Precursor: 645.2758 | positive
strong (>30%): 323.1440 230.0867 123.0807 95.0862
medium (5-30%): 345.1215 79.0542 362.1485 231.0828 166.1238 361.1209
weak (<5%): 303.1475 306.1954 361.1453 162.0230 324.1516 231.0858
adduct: [2M+H]+
formula: C16H22N2O3S
smiles: O=C(NCCS(=O)(=O)Nc1ccccc1)C1C2CCCCC21
name: N-[2-(phenylsulfamoyl)ethyl]bicyclo[4.1.0]heptane-7-carboxamide
instrument: Bruker timsTOF Pro 2
collision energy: stepped 20/40/60 eV
